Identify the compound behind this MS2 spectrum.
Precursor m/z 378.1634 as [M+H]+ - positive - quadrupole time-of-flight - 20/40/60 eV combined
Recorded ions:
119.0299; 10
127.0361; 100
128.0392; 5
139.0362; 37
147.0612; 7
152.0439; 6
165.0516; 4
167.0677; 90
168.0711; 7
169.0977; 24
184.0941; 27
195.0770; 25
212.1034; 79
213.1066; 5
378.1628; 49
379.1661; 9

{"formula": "C19H21F2N3O3", "rdbe": "10", "name": "3-{[1-(2,4-difluorophenyl)cyclopropyl]methyl}-1-[5-(oxan-4-yl)-1,2-oxazol-3-yl]urea", "smiles": "c1cc(F)cc(F)c1C1(CNC(=O)Nc2cc(C3CCOCC3)on2)CC1"}
